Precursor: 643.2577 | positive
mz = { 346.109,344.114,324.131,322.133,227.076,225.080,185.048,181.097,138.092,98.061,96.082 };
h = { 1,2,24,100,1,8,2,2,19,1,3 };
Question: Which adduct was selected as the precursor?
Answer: [2M+H]+
Question: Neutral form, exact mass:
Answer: 321.1244
Question: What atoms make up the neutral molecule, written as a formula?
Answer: C16H20ClN3O2
Question: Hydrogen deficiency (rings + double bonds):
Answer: 8
Question: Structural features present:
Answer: urea; benzene ring; aryl chloride
Question: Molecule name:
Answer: 1-[(3-chlorophenyl)methyl]-3-[1-(3,5-dimethyl-1,2-oxazol-4-yl)propyl]urea
Question: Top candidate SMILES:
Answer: CCC(NC(=O)NCc1cccc(Cl)c1)c1c(C)noc1C
Question: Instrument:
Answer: Bruker timsTOF Pro 2
Question: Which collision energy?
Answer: stepped 20/40/60 eV
Question: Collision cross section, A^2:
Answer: 235.8
